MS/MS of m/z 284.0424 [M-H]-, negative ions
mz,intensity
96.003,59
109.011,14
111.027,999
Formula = C12H15NO3S2
Name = 3-(5-ethylthiophene-2-amido)thiolane-3-carboxylic acid
Smiles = CCc1ccc(C(=O)NC2(C(=O)O)CCSC2)s1
Instrument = Bruker timsTOF Pro 2
Collision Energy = 60 eV
